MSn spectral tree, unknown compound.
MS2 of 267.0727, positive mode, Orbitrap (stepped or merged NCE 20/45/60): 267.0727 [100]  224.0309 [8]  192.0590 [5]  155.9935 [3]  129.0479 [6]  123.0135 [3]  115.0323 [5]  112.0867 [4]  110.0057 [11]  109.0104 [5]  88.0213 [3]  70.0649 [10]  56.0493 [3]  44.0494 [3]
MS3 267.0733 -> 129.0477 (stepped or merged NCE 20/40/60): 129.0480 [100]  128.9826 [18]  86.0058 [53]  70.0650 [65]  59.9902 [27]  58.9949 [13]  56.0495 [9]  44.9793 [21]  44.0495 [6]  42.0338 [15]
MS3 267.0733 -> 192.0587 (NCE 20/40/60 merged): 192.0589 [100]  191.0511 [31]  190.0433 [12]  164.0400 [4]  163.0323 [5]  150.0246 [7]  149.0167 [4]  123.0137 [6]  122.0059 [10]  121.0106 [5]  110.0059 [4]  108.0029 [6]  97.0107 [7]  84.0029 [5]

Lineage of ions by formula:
C11H15N4S2+ -(C6H6N2S)-> C5H9N2S+
C11H15N4S2+ -(C2H5NS)-> C9H10N3S+
Adduct: [M+H]+
Formula: C11H14N4S2
Smiles: c1csc(C2=NN=C(N3CCNCC3)SC2)c1
Name: ZERENEX ZXG007313
